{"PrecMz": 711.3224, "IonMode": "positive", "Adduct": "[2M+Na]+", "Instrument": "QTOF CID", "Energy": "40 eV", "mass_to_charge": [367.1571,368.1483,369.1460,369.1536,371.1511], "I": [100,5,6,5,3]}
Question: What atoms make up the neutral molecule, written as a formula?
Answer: C18H24N4OS
Question: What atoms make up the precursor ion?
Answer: C36H48N8NaO2S2+
